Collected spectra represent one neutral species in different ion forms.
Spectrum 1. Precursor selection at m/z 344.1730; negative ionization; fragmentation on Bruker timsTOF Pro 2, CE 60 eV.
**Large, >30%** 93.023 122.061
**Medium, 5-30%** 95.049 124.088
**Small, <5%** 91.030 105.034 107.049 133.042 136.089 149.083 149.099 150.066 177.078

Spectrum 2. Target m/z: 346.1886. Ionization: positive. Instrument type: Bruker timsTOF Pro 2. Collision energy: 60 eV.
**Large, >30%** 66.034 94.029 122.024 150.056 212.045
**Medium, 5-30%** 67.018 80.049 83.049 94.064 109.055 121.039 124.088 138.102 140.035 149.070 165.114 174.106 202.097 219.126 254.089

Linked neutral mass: 345.1803 from 344.1730 as [M-H]-, 345.1813 from 346.1886 as [M+H]+
{"formula": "C17H23N5O3", "fragments": "from the [M-H]- precursor, 150.066 C7H8N3O-, 136.089 C7H10N3-, 124.088 C6H10N3-, 122.061 C7H8NO-", "smiles": "CCCc1n[nH]c(C2CN(C(=O)c3ccnc(OCC)c3)CCO2)n1", "name": "4-(2-ethoxypyridine-4-carbonyl)-2-(3-propyl-1H-1,2,4-triazol-5-yl)morpholine"}
